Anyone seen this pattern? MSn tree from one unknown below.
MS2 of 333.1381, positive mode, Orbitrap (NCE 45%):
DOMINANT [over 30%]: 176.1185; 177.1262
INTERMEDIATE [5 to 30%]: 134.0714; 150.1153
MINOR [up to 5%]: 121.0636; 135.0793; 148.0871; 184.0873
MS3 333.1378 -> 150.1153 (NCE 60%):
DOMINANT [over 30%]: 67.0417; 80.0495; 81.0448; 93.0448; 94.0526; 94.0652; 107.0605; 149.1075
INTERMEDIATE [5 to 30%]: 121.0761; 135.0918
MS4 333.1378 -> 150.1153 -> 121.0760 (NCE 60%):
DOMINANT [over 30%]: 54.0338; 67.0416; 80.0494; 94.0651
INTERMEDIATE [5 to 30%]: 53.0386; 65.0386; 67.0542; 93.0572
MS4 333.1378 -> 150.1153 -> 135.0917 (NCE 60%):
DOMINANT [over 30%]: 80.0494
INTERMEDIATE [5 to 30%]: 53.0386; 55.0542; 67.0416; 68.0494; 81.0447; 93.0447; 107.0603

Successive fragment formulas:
C16H21N4O2S+ -(C7H7N2O2S)-> C9H14N2+ -(C2H5)-> C7H9N2+
C16H21N4O2S+ -(C7H7N2O2S)-> C9H14N2+ -(CH3)-> C8H11N2+
{"adduct": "[M+H]+", "formula": "C16H20N4O2S", "smiles": "n1cc(NS(=O)(=O)c2ccc(C)nc2)ccc1N1CCCCC1"}
